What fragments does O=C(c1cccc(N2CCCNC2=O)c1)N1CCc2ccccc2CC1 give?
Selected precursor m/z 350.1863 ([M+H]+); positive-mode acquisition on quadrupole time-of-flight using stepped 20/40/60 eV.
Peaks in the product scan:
77.0388; 2 <C6H5+>
91.0544; 6 <C7H7+>
118.0654; 3 <C8H8N+>
131.0857; 4 <C10H11+>
147.0557; 50 <C8H7N2O+>
175.0870; 33 <C10H11N2O+>
203.0819; 100 <C11H11N2O2+>
350.1870; 54 <C21H24N3O2+>
